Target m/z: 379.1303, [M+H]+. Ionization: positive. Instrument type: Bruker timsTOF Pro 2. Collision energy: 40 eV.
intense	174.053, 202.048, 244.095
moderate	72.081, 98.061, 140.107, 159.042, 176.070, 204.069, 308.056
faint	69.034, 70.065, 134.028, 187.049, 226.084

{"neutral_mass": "378.1225", "formula": "C16H21F3N2O3S", "fragments": "244.095 C12H13F3NO+; 202.048 C9H7F3NO+; 174.053 C8H7F3N+", "smiles": "Cc1cc(NC(=O)CCCS(=O)(=O)N2CCCC2)cc(C(F)(F)F)c1", "name": "N-[3-methyl-5-(trifluoromethyl)phenyl]-4-(pyrrolidine-1-sulfonyl)butanamide"}
